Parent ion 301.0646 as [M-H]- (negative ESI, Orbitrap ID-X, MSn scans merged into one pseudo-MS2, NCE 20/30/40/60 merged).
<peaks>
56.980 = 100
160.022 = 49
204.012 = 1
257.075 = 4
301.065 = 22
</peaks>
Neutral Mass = 302.0725
Candidate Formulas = C16H7FN6 (+0.8 ppm), C15H14N2O3S (-2.1 ppm), C15H11F5O (-3.7 ppm); 29 CHNOPSFCl formulas within 5 ppm
Formula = C15H14N2O3S
Precursor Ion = C15H13N2O3S-
Fragments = 257.075 C14H13N2OS-; 160.022 C9H6NS-
Rdbe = 10
Smiles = O=C(O)C1CCN(C(=O)c2cc(-c3ccccc3)ns2)C1
